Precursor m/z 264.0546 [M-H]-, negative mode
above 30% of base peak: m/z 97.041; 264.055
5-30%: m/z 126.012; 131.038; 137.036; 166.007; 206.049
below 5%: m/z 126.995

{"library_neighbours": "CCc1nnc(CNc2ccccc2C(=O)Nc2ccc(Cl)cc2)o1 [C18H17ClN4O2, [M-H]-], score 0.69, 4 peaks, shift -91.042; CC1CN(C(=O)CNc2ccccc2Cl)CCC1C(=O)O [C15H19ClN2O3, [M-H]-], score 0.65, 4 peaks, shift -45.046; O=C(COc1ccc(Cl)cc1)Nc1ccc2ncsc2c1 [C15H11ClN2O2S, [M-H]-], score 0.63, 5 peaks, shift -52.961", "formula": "C12H12ClN3O2", "smiles": "Cn1cc(OCC(=O)Nc2cccc(Cl)c2)cn1", "instrument": "Bruker timsTOF Pro 2", "collision_energy": "20 eV", "ccs": "161.3"}
